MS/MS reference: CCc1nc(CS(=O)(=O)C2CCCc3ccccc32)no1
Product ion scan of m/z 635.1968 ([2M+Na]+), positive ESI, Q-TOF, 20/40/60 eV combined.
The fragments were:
> 30 %: 135.054, 199.015, 329.093
5–30 %: 131.087
